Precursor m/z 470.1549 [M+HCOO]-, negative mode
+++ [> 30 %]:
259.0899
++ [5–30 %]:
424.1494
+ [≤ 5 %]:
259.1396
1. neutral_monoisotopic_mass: 425.1573
2. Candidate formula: C23H24FN3O2S
3. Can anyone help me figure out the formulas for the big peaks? 424.1494 C23H23FN3O2S-
4. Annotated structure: CCc1c(C#N)c(SCCC(=O)Nc2ccc(F)cc2)nc2c1C(=O)CC(C)(C)C2
5. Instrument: Orbitrap ID-X
6. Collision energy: 20% (normalized)
